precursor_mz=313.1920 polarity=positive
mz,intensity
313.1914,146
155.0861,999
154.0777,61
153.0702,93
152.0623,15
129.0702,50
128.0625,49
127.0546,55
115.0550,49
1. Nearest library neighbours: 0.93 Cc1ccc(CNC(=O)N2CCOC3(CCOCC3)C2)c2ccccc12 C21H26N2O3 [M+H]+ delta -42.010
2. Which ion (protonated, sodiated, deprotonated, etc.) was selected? [M+H]+
3. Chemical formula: C19H24N2O2
4. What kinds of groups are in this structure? amide, alcohol, tertiary amine, benzene ring, piperidine
5. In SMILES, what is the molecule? Cc1ccc2ccccc2c1CN1CCCC(O)(CC(N)=O)C1
6. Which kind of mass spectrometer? Bruker timsTOF Pro 2
7. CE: 20/40/60 eV combined
8. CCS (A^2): 171.5
